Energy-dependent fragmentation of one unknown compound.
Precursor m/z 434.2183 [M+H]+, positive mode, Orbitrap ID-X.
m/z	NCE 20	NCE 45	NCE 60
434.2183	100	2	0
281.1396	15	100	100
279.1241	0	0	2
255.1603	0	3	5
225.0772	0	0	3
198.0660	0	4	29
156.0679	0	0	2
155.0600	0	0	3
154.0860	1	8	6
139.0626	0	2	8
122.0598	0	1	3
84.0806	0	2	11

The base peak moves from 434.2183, C24H28N5O3+, at the lowest energy to 281.1396, C16H17N4O+, at the highest.
Peak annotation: 281.1396 C16H17N4O+; 198.0660 C11H8N3O+; 84.0806 C5H10N+
Q: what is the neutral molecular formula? C24H27N5O3
Structure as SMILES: COc1ccc(NC(=O)Nc2cccc(-c3ccc(N4CCCCC4)nn3)c2)c(OC)c1
Structure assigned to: 3-(2,4-DIMETHOXYPHENYL)-1-{3-[6-(PIPERIDIN-1-YL)PYRIDAZIN-3-YL]PHENYL}UREA
